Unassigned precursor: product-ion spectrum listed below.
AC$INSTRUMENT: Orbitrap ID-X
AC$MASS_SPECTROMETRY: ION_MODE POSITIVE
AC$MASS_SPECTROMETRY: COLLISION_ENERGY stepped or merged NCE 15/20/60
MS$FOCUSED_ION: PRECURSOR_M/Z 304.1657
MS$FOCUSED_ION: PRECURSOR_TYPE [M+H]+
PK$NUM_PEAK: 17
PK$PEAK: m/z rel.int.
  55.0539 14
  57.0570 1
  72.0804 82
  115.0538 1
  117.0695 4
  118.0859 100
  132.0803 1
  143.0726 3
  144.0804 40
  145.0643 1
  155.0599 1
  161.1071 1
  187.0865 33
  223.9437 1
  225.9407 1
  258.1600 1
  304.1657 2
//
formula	C16H21N3O3
smiles	O=C(NCCc1c[nH]c2ccccc12)NC(C(=O)O)C(C)C
name	N-{[2-(1H-indol-3-yl)ethyl]carbamoyl}-L-valine
